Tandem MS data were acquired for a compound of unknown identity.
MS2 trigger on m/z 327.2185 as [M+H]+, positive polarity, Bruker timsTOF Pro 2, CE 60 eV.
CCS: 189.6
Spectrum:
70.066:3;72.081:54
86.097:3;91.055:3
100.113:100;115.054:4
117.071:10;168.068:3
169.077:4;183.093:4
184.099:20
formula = C19H26N4O
smiles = CCN(CC)CCn1cc(NC(=O)C2CCc3ccccc32)cn1
